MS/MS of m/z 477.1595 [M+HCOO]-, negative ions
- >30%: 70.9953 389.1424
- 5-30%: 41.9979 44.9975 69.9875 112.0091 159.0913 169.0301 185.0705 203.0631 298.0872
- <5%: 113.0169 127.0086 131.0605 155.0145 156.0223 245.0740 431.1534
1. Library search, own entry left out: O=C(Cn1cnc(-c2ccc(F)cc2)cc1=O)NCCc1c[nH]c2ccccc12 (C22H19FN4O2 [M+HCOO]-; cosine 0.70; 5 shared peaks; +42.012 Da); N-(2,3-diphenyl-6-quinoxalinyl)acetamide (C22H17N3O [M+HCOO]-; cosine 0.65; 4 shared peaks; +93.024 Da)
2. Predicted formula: C24H24N4O2S
3. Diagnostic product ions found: 41.9979 = cyanate
4. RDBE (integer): 15
5. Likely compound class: Organoheterocyclic compounds > Indoles and derivatives > Indoles
6. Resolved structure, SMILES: CC(=O)N(Cc1ccccc1)c1nc(C)c(C(=O)NCCc2c[nH]c3ccccc23)s1
7. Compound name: 2-[acetyl(benzyl)amino]-N-[2-(1H-indol-3-yl)ethyl]-4-methyl-1,3-thiazole-5-carboxamide
8. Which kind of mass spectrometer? Orbitrap ID-X
9. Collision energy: stepped or merged NCE 15/20/60
